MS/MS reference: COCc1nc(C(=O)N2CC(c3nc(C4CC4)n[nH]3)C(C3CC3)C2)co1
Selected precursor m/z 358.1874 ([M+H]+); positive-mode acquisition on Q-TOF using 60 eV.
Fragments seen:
tall [> 30 %]: 123.0794, 136.0877, 140.0342, 148.0869, 160.0876, 174.1035, 186.1027, 190.1342
